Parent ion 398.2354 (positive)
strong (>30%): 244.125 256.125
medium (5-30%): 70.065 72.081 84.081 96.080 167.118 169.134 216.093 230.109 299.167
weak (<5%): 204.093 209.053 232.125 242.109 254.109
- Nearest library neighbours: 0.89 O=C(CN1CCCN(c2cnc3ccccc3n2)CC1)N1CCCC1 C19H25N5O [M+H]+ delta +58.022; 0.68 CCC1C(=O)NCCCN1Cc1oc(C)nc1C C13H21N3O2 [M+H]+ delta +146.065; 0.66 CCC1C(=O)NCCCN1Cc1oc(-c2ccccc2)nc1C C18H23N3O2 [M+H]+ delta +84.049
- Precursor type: [M+H]+
- MolecularFormula: C22H28FN5O
- What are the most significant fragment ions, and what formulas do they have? 256.125 C15H15FN3+; 244.125 C14H15FN3+; 72.081 C4H10N+
- The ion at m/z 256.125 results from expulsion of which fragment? C7H14N2O
- List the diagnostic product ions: 70.065 = pyrrolinium (proline/pyrrolidine immonium)
- Structure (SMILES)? O=C(CN1CCCN(c2ccnc(Cc3ccc(F)cc3)n2)CC1)N1CCCC1
- MS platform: Orbitrap ID-X
- Energy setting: NCE 45%
